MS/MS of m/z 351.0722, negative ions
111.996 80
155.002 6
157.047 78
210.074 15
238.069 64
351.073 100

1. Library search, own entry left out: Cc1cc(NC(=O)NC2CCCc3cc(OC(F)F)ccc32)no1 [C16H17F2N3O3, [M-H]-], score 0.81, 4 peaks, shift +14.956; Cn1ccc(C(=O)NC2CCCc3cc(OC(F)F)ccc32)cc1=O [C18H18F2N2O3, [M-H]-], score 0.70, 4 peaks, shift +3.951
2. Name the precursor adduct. [M-H]-
3. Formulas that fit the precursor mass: C17H15ClF2N2O2 (+1.3 ppm), C16H18FN2O2PS (-4.5 ppm), C12H15F3N4O3S (-6.3 ppm), C18H10F2N4O2 (+6.5 ppm), C13H20O9S (-9.4 ppm); 123 CHNOPSFCl formulas within 10 ppm
4. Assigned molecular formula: C17H15ClF2N2O2
5. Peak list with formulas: 238.069 C12H10F2NO2-; 210.074 C11H10F2NO-; 157.047 C8H7F2O-; 155.002 C6H4ClN2O-; 111.996 C5H3ClN-
6. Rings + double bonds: 10
7. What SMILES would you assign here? c1cc(OC(F)F)cc2c1C(NC(=O)c1ccncc1Cl)CCC2
8. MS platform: Bruker timsTOF Pro 2
9. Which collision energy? 20 eV
10. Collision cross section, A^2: 180.4
